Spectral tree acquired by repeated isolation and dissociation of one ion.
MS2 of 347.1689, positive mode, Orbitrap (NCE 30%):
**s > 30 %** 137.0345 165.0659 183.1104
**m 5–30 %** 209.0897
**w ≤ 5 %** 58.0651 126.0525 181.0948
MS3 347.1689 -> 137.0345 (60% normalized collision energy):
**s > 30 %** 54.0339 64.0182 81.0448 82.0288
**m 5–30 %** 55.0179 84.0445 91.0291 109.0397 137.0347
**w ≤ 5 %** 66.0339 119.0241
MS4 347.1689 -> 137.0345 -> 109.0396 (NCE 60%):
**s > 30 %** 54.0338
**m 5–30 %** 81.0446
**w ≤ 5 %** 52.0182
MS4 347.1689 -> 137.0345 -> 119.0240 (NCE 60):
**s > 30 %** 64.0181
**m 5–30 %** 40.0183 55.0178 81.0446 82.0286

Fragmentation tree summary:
C15H22F3N4O2+ -(C9H17F3N2)-> C6H5N2O2+ -(CO)-> C5H5N2O+
C15H22F3N4O2+ -(C9H17F3N2)-> C6H5N2O2+ -(H2O)-> C6H3N2O+
Adduct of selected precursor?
[M+H]+
Give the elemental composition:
C15H21F3N4O2
Can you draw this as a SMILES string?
CCOc1ncccc1NC(=O)N1CCN(CC(F)(F)F)C(C)C1
